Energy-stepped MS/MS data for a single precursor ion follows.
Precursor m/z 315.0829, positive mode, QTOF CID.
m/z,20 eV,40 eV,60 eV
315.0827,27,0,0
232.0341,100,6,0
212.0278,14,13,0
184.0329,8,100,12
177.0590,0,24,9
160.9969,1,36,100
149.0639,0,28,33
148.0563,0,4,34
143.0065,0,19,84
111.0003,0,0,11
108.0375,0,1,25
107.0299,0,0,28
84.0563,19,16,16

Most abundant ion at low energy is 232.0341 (C10H9ClF2NO+); at high energy it is 160.9969 (C7H4ClF2+).
{"adduct": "[M+H]+", "fragments": "232.0341 C10H9ClF2NO+; 212.0278 C10H8ClFNO+; 184.0329 C9H8ClFN+; 160.9969 C7H4ClF2+; 107.0299 C4H5F2O+; 84.0563 C3H6N3+", "formula": "C13H13ClF2N4O", "smiles": "Cc1nncn1CCNC(=O)C(F)(F)c1cccc(Cl)c1"}
